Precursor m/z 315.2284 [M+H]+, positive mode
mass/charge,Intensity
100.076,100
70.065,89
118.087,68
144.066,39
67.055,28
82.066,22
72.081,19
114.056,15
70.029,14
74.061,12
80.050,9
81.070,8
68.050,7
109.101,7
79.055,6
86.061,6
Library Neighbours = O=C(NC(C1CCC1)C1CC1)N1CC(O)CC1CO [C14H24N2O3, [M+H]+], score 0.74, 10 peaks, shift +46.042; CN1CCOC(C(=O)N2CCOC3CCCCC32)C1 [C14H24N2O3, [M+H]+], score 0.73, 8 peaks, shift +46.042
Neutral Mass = 314.2206
Formula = C16H30N2O4
Fragments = 144.066 C6H10NO3+, 118.087 C5H12NO2+, 100.076 C5H10NO+, 70.065 C4H8N+, 67.055 C5H7+
Diagnostic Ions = 100.076 = methylene-morpholinium
Smiles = CCOC(CCNC(=O)N1CCOCC1CO)C1CCCC1
Instrument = Bruker timsTOF Pro 2
Collision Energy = 60 eV
Ccs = 176.5
